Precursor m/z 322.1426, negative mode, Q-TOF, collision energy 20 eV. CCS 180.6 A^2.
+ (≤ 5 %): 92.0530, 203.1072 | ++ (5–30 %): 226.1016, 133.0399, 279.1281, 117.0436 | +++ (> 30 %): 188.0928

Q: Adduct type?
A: [M-H]-
Q: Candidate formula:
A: C16H17N7O
Q: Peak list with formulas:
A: 188.0928 C9H10N5-, 133.0399 C7H5N2O-
Q: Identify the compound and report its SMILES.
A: CC(NC(=O)NCc1ccncc1)c1nnnn1-c1ccccc1
